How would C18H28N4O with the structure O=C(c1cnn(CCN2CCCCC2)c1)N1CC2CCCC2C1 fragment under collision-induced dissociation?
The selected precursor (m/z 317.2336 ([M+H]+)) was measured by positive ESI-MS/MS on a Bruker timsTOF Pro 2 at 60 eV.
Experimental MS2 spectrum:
tall, 30-100%: [112.113 [C7H14N+]]
medium, 5-30%: [84.081 [C5H10N+] 69.070 [C5H9+]]
short, 0-5%: [110.097 [C7H12N+]]
